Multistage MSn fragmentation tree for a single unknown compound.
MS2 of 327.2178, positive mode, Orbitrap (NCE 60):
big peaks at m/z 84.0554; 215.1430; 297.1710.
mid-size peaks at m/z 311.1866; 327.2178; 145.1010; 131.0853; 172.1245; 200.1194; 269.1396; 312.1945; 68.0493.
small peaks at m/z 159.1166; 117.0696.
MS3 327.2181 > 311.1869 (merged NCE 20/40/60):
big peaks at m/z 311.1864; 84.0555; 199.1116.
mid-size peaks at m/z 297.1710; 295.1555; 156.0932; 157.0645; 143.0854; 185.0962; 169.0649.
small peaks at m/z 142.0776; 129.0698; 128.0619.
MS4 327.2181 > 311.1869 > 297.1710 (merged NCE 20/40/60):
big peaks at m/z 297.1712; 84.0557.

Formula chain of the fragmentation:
C19H27N4O+ -(CH4)-> C18H23N4O+ -(CH2)-> C17H21N4O+
Which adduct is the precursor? [M+H]+. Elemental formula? C19H26N4O. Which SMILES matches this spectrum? Cn1nncc1CNC(=O)c1ccc2c(c1)C(C)(C)CCC2(C)C.
